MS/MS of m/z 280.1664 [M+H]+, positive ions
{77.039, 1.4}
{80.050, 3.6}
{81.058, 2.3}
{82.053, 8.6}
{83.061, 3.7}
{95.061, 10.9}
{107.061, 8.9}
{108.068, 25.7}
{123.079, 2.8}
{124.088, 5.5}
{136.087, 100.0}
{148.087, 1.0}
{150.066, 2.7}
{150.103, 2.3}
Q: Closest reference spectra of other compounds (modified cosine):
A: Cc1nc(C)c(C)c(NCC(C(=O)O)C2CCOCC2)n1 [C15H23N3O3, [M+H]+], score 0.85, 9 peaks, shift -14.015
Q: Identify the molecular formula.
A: C14H21N3O3
Q: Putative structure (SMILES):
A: C1CC(C(CNc2cc(C)nc(C)n2)C(=O)O)CCO1
Q: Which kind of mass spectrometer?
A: Bruker timsTOF Pro 2
Q: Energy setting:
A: 60 eV
Q: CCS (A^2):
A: 169.9
